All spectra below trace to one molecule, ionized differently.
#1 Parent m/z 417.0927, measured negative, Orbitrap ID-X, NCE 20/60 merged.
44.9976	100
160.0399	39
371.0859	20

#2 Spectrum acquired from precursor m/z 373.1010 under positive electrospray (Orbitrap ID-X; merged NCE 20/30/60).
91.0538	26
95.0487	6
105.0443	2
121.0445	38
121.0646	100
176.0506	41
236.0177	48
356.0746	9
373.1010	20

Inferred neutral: 372.0945 from 417.0927 as [M+HCOO]-; 372.0937 from 373.1010 as [M+H]+
1. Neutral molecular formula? C19H17FN2O3S
2. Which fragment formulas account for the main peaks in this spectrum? from the [M+H]+ precursor, 356.0746 C19H15FNO3S+, 236.0177 C11H7FNO2S+, 121.0646 C8H9O+, 95.0487 C6H7O+, 91.0538 C7H7+
3. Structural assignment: COc1cccc(CNC(=O)CSc2ncc(-c3ccc(F)cc3)o2)c1
